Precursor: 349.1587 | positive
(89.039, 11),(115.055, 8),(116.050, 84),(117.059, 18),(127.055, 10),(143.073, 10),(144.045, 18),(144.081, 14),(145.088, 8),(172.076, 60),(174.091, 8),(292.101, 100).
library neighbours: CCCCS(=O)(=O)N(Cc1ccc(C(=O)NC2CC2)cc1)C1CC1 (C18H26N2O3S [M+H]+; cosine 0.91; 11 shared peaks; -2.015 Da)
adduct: [M+H]+
formula: C18H24N2O3S
smiles: O=C(NC1CC1)c1ccc(CN(C2CC2)S(=O)(=O)CC2CC2)cc1
instrument: Bruker timsTOF Pro 2
collision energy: stepped 20/40/60 eV
ccs: 192.3
